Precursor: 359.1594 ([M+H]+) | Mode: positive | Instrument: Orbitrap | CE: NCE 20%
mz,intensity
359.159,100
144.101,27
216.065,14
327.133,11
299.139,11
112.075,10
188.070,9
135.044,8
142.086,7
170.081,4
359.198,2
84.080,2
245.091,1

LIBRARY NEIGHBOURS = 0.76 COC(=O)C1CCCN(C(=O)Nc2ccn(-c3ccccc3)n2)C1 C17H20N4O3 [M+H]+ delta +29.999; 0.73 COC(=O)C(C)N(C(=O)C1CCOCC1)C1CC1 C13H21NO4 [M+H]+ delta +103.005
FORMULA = C19H22N2O5
PRECURSOR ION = C19H23N2O5+
SMILES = COC(=O)C1CCN(C(=O)Cc2cc(-c3ccc(OC)cc3)on2)CC1
NAME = Methyl 1-(2-(5-(4-methoxyphenyl)isoxazol-3-yl)acetyl)piperidine-4-carboxylate
